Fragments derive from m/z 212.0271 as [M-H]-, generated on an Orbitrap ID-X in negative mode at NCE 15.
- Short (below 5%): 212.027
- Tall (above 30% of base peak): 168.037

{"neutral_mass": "213.0350", "formula": "C8H5F2N3O2", "precursor_ion": "C8H4F2N3O2-", "smiles": "O=C(O)c1c(C(F)F)nc2cnccn12"}
